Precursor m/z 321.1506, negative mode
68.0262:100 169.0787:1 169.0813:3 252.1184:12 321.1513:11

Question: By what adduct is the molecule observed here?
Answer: [M-H]-
Question: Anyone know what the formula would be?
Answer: C14H22N6OS
Question: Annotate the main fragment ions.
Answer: 252.1184 C12H18N3OS-, 169.0813 C8H13N2S-, 68.0262 C2H2N3-
Question: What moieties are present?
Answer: urea; thiazole
Question: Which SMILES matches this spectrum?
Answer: CCCc1nc(NC(=O)N(C)CCn2cnnc2)sc1CC
Question: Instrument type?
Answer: Bruker timsTOF Pro 2
Question: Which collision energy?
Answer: 20 eV
Question: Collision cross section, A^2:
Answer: 184.2
